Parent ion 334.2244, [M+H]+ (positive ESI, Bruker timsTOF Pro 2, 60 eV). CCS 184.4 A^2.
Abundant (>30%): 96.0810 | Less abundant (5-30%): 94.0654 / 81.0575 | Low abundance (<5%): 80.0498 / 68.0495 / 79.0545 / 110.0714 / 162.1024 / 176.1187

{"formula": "C17H27N5O2", "smiles": "CC1CN(C(=O)CN2CCC(c3nnc4n3CCC4)CC2)CCO1"}
